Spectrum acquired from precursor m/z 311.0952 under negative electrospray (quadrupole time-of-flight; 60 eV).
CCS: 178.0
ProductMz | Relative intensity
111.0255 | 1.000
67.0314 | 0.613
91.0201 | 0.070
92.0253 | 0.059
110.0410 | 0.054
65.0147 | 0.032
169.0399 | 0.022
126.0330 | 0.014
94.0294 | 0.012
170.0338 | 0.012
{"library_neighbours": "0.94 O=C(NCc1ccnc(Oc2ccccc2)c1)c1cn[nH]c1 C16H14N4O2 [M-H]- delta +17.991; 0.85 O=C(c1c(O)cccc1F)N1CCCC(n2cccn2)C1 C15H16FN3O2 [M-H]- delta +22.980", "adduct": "[M-H]-", "candidate_formulas": "C16H13FN4O2 (+0.7 ppm), C14H18FN2O3P (-4.6 ppm), C12H21FO6S (-5.8 ppm), C19H20S2 (+5.9 ppm); 49 CHNOPSFCl formulas within 10 ppm", "formula": "C16H13FN4O2", "fragments": "111.0255 C6H4FO-; 92.0253 C4H2N3-; 65.0147 C3HN2-", "smiles": "n1ccc(CNC(=O)c2cn[nH]c2)cc1Oc1ccc(F)cc1"}
